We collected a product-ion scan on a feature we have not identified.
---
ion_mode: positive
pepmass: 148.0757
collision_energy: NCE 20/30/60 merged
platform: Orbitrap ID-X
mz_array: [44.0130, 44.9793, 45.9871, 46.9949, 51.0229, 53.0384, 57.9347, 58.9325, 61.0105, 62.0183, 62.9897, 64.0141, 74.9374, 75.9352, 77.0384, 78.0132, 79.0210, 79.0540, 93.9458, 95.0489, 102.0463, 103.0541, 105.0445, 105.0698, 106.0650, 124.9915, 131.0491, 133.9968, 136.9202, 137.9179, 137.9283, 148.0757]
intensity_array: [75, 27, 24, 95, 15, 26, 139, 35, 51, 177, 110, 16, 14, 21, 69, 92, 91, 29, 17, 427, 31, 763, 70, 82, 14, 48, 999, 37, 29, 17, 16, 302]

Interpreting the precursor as [M+H]+ gives M = 148.0757 - 1.0073, i.e. 147.0684 Da.
Nothing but C9H9NO fits inside 5 ppm (+0.1 ppm off, RDBE 6).
Key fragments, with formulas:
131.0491 C9H7O+, loss of ammonia (H3N)
105.0698 C8H9+, loss of isocyanic acid (CHNO)
103.0541 C8H7+, loss of formamide (or NH3 + CO) (CH3NO)
102.0463 C8H6+, loss of CH4NO
77.0384 C6H5+, loss of C3H5NO; phenyl
44.0130 CH2NO+, loss of C8H8
Substructure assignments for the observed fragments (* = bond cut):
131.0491 *C(=O)C=Cc1ccccc1
105.0698 *C=Cc1ccccc1
103.0541 *C=Cc1ccccc1
102.0463 *C=Cc1ccccc1
How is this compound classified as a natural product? Shikimates and Phenylpropanoids > Phenylpropanoids (C6-C3)
Organisms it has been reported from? Penstemon whippleanus
Identified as Cinnamamide (C9H9NO); SMILES: NC(=O)C=Cc1ccccc1
